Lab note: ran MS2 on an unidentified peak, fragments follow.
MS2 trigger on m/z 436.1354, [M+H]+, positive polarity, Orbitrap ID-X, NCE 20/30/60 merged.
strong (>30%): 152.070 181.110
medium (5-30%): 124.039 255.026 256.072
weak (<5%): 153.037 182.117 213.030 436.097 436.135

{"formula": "C20H25N3O4S2", "groups": "aniline nitrogen; sulfonamide; benzene ring; thiophene; pyrazole", "smiles": "CCOc1ccc(OCC)c(NS(=O)(=O)c2c(C)sc(C)c2-c2cc(C)[nH]n2)c1", "name": "N-(2,5-diethoxyphenyl)-2,5-dimethyl-4-(3-methyl-1H-pyrazol-5-yl)thiophene-3-sulfonamide"}
